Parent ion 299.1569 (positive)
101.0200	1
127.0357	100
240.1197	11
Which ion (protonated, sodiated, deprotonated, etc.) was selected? [M+H]+. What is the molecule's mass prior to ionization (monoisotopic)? 298.1493. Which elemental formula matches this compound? C15H20F2N2O2. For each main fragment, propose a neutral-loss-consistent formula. 240.1197 C13H16F2NO+, 127.0357 C7H5F2+. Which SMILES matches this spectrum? C1CCC(COC)(C(=O)NC)N1Cc1ccc(F)c(F)c1. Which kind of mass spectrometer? Bruker timsTOF Pro 2. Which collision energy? 40 eV. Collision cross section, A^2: 166.2.
